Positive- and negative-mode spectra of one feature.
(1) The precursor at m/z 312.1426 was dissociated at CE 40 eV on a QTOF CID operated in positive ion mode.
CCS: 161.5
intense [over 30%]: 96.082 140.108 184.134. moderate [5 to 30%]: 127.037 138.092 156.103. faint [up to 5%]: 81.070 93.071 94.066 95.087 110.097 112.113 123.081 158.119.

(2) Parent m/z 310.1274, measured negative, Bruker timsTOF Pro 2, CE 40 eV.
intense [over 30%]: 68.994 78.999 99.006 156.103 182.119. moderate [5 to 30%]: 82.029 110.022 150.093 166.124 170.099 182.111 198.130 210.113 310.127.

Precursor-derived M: 311.1353 from 312.1426 as [M+H]+; 311.1347 from 310.1274 as [M-H]-.
Question: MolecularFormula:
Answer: C13H20F3NO4
Question: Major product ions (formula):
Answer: from the [M-H]- precursor, 166.124 C10H16NO-; 156.103 C8H14NO2-; 110.022 C3H3F3N-; 99.006 C2H2F3O-
Question: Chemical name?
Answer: 3-{1-[2-(2,2,2-trifluoroethoxy)propanoyl]piperidin-3-yl}propanoic acid
Question: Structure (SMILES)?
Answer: CC(OCC(F)(F)F)C(=O)N1CCCC(CCC(=O)O)C1
